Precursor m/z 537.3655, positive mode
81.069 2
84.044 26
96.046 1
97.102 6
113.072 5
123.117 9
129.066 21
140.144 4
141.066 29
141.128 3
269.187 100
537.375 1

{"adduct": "[2M+H]+", "formula": "C14H24N2O3", "rdbe": "4", "smiles": "CC(C)(C)C1OCCC1CNC(=O)C1CCC(=O)N1", "instrument": "Bruker timsTOF Pro 2", "collision_energy": "stepped 20/40/60 eV", "ccs": "226.8"}
